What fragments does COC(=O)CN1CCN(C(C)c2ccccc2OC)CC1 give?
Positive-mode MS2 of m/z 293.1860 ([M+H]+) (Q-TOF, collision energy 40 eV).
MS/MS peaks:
77.0393 6 C6H5+
79.0549 9 C6H7+
99.0925 9 C5H11N2+
103.0551 12 C8H7+
105.0707 56 C8H9+
120.0580 7 C8H8O+
135.0814 100 C9H11O+
159.1142 7 C7H15N2O2+
Collision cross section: 167.5
